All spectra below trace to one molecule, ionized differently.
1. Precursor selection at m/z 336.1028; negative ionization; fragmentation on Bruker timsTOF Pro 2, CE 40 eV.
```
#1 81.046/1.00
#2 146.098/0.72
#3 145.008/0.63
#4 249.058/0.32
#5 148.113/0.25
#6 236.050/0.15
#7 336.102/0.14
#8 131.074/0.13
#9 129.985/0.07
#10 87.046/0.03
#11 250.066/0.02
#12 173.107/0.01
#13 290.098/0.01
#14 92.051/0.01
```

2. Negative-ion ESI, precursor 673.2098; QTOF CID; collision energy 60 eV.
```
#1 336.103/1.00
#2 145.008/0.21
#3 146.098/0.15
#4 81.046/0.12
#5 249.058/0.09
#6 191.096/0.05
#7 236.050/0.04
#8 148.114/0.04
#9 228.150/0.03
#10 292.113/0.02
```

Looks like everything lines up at 337.1101 from 336.1028 as [M-H]-, 337.1085 from 673.2098 as [2M-H]- neutral.
Q: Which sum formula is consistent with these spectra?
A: C15H19N3O4S
Q: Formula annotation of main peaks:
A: from the [M-H]- precursor, 236.050 C10H10N3O2S-; 148.113 C10H14N-; 146.098 C10H12N-; 145.008 C4H5N2O2S-; 81.046 C4H5N2-
Q: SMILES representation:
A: CCC(Cc1ccc(NS(=O)(=O)c2ccn(C)n2)cc1)C(=O)O
Q: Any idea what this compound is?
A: 2-{[4-(1-methyl-1H-pyrazole-3-sulfonamido)phenyl]methyl}butanoic acid
